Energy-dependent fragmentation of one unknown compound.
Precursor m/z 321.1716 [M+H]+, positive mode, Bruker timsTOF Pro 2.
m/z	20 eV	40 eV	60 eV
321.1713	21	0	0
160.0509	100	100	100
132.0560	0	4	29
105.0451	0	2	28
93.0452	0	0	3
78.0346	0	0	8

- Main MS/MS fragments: 160.0509 C8H6N3O+; 132.0560 C7H6N3+
- Which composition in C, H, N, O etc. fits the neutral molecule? C19H20N4O
- Assigned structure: Cc1ccn2ncc(C(=O)N(C)CC3CCc4ccccc43)c2n1
- Record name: N-[(2,3-dihydro-1H-inden-1-yl)methyl]-N,5-dimethylpyrazolo[1,5-a]pyrimidine-3-carboxamide
